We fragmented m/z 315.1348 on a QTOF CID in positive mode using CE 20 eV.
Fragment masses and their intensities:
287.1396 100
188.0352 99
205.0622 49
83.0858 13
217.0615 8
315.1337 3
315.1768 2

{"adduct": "[M+H-H2O]+", "formula": "C17H20N2O5", "precursor_ion": "C17H19N2O4+", "smiles": "CCC(CC)(CNC(=O)c1ccc2c(c1)C(=O)N(C)C2=O)C(=O)O"}
